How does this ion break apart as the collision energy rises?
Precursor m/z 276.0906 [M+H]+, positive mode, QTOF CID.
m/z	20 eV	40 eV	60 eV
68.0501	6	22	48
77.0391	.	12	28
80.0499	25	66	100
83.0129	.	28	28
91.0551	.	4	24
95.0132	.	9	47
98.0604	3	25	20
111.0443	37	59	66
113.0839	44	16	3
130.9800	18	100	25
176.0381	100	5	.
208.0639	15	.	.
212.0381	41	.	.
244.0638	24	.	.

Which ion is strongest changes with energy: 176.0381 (C6H10NO3S+) at the low end, 80.0499 (C5H6N+) at the high end.
{"formula": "C11H17NO5S", "smiles": "COCC1CC(OC)CN1S(=O)(=O)c1ccco1"}
